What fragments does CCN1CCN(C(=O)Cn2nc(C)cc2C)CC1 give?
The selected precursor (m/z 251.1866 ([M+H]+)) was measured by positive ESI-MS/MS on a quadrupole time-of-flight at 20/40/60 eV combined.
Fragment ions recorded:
MZ = [79.0552, 80.0503, 82.0660, 84.0816, 100.0765, 109.0768, 113.1078, 115.1235, 125.1080, 137.0717, 180.1140, 208.1452, 233.1769, 251.1875]
abundance = [4, 3, 6, 2, 3, 100, 3, 52, 3, 51, 14, 4, 10, 99]
Ion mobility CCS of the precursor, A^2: 159.0
